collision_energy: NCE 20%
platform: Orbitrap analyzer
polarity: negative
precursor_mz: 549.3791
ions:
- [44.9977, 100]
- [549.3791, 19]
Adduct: [M+HCOO]-
Exact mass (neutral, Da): 504.3815
Write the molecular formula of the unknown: C31H52O5
Into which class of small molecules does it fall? Lipids and lipid-like molecules > Prenol lipids
What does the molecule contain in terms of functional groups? ketone, alcohol, methoxy, steroid-type tetracycle
What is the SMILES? COC(C)(C)C(O)C(O)CC(C)C1=C2CC(O)C3C4(C)CCC(=O)C(C)(C)C4CCC3(C)C2(C)CC1
Proposed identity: 25-MethoxyalisolA
Reported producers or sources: Alisma plantago-aquatica
